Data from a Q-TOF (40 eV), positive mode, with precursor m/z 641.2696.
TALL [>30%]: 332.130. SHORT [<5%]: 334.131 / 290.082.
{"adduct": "[2M+Na]+", "formula": "C16H23NO3S", "fragments": "332.130 C16H23NNaO3S+", "smiles": "C(C(=O)N(CC)C1CC1)c1ccc(S(=O)(=O)C(C)C)cc1"}
